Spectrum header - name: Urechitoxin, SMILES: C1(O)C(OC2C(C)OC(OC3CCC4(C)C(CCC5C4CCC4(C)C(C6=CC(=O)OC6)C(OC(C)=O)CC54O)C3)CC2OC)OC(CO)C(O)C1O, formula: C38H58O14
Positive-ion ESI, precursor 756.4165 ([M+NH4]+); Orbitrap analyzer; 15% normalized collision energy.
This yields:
Dominant [30-100%]:
113.059, 145.086, 373.237, 433.258
Intermediate [5-30%]:
95.049, 189.076, 355.227
Minor [0-5%]:
145.049, 163.060, 275.112, 324.166, 415.248
